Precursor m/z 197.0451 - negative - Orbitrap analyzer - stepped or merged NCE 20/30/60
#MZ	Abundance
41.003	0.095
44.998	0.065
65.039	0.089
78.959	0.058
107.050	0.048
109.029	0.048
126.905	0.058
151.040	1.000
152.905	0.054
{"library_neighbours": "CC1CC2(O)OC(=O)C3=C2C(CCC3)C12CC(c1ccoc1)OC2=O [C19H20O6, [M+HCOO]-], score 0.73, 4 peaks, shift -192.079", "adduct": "[M+HCOO]-", "formula": "C8H8O3", "class": "Organic oxygen compounds > Organooxygen compounds > Carbonyl compounds", "groups": "ketone; phenol; benzene ring", "name": "3',5'-Dihydroxyacetophenone", "smiles": "CC(=O)c1cc(O)cc(O)c1"}
